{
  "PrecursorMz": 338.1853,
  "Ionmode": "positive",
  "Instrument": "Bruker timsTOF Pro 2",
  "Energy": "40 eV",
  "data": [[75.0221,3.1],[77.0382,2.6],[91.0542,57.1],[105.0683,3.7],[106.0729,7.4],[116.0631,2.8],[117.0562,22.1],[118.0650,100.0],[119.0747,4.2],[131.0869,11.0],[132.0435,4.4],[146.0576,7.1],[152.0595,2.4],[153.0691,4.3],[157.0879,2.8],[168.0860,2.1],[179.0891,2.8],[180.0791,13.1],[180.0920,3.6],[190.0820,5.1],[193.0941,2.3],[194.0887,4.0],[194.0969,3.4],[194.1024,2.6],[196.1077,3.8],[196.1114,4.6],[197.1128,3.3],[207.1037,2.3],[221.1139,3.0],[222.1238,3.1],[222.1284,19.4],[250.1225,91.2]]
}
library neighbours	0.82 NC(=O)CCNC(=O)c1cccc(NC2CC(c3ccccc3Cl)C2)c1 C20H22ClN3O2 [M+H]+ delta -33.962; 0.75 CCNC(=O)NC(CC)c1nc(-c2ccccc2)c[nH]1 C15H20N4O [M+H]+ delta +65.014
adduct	[M+H]+
candidate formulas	C17H27ClF3N (-1.2 ppm), C20H23N3O2 (-3.0 ppm), C8H20F5N9 (+5.5 ppm); 28 CHNOPSFCl formulas within 10 ppm
formula	C20H23N3O2
fragments	250.1225 C17H16NO+, 118.0650 C8H8N+, 91.0542 C7H7+
diagnostic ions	91.0542 = benzyl/tropylium
smiles	CNC(=O)CNC(=O)c1cccc(NC2CC(c3ccccc3)C2)c1
